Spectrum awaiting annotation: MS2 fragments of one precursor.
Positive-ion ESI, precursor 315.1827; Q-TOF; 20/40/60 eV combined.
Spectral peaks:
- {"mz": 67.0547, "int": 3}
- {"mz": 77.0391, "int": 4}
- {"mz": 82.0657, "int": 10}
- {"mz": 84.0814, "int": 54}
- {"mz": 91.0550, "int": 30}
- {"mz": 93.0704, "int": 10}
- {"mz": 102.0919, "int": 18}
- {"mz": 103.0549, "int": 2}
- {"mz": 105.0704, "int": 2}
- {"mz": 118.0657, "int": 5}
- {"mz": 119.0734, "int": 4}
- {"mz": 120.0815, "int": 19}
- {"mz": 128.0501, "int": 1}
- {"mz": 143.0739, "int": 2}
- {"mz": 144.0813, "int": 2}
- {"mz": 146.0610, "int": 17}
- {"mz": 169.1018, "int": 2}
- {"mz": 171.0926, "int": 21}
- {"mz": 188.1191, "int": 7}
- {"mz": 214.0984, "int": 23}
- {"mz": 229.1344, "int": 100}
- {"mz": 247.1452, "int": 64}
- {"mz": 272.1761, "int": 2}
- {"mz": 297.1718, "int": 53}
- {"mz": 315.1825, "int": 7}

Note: [M+H]+ assumed; M = 315.1827 - 1.0073 = 314.1754 Da.
10 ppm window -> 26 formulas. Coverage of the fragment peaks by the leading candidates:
C8H24FN8O2P +3.3 ppm, 84%
C17H22N4O2 +3.7 ppm, 100%
C12H23ClN8 +6.4 ppm, 76%
C10H19FN10O +8.6 ppm, 85%
With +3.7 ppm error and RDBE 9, C17H22N4O2 fits the fragments better than the alternatives.
Major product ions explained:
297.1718 C17H21N4O+, loss of water (H2O)
247.1452 C14H19N2O2+, loss of C3H4N2
229.1344 C14H17N2O+, loss of C3H6N2O
214.0984 C12H12N3O+, loss of C5H11NO
171.0926 C11H11N2+, loss of C6H12N2O2
120.0815 C8H10N+, loss of C9H13N3O2
102.0919 C5H12NO+, loss of C12H11N3O
91.0550 C7H7+, loss of C10H16N4O2; benzyl/tropylium
84.0814 C5H10N+, loss of C12H13N3O2
The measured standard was 3-[(1-hydroxycyclobutyl)methyl]-1-({4-[(1H-pyrazol-1-yl)methyl]phenyl}methyl)urea (C17H22N4O2), SMILES O=C(NCc1ccc(Cn2cccn2)cc1)NCC1(O)CCC1.
